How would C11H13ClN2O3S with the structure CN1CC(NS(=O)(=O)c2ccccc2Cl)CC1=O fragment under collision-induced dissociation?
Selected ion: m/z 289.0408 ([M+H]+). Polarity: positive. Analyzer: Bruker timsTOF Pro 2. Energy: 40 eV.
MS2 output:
174.963 59 C6H4ClO2S+
139.007 131
111.000 999
98.061 965 C5H8NO+
75.023 82 C6H3+
74.016 27 C6H2+
70.066 146 C4H8N+
68.050 26 C4H6N+
